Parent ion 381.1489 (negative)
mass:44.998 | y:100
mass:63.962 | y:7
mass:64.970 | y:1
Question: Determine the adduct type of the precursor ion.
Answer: [M+HCOO]-
Question: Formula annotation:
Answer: C17H24N2O3S
Question: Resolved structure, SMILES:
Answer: CC(C)c1ccccc1CNC(=O)N1CC2CCS(=O)(=O)C2C1
Question: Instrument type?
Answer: Orbitrap ID-X
Question: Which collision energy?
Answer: NCE 60
